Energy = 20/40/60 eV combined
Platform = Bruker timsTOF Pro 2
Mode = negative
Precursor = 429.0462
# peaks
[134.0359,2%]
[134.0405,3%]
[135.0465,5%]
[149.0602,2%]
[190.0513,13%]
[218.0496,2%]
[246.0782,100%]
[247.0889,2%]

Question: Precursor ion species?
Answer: [M-H]-
Question: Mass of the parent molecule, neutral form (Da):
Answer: 430.0528
Question: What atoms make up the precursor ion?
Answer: C20H18BrN2O4-
Question: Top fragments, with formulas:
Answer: 246.0782 C13H12NO4-, 190.0513 C10H8NO3-, 135.0465 C8H7O2-
Question: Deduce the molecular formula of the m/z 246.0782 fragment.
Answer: C13H12NO4-
Question: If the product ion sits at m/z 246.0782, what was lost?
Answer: C7H6BrN
Question: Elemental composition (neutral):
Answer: C20H19BrN2O4
Question: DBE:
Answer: 12
Question: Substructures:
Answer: ester, amide, lactam, methoxy, benzene ring, aryl bromide
Question: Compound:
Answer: methyl 4-({[1-(4-bromophenyl)-5-oxopyrrolidin-3-yl]formamido}methyl)benzoate
Question: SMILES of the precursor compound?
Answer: COC(=O)c1ccc(CNC(=O)C2CC(=O)N(c3ccc(Br)cc3)C2)cc1
